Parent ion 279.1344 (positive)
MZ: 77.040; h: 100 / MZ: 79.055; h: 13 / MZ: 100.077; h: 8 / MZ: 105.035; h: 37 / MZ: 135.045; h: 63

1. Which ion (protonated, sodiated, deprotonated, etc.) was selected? [M+H]+
2. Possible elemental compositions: C14H24ClFS (0.0 ppm), C14H18N2O4 (+1.7 ppm), C9H18F4N2O3 (+6.4 ppm), C14H19ClN4 (-9.7 ppm); 19 CHNOPSFCl formulas within 10 ppm
3. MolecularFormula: C14H18N2O4
4. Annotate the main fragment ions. 135.045 C8H7O2+; 105.035 C7H5O+; 77.040 C6H5+
5. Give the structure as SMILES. CN1CCOC(C(=O)NCc2cccc3c2OCO3)C1
6. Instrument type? Bruker timsTOF Pro 2
7. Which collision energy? 60 eV
8. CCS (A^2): 170.4
